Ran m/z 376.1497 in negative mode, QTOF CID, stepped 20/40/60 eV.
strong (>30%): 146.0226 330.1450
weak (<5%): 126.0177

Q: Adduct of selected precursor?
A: [M+HCOO]-
Q: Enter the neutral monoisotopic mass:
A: 331.1508
Q: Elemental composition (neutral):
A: C15H20F3N3O2
Q: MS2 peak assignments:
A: 330.1450 C15H19F3N3O2-, 146.0226 C6H3F3N-
Q: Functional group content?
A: amide; tertiary amine; pyridine; morpholine; trifluoromethyl
Q: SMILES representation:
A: CC(C)(CNC(=O)c1ccc(C(F)(F)F)nc1)N1CCOCC1
